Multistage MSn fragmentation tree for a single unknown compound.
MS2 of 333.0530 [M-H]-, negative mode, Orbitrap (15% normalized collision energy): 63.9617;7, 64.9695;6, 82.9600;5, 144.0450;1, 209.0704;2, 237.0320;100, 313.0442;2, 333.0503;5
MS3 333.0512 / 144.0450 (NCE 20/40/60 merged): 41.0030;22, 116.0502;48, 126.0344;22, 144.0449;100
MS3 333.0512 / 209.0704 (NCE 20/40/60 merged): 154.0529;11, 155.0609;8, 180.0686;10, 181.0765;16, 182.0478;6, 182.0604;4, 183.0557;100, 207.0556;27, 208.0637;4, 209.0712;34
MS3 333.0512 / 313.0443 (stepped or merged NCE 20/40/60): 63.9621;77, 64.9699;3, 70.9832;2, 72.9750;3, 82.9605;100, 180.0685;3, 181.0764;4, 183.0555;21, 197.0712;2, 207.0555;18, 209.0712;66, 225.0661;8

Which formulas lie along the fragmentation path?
C13H12F3N2O3S-, minus C4H6F3NO2S gives C9H6NO-
C13H12F3N2O3S-, minus FH gives C13H11F2N2O3S-
Formula: C13H13F3N2O3S
Smiles: O=S(=O)(CCC(F)(F)F)NCc1cncc(-c2ccco2)c1
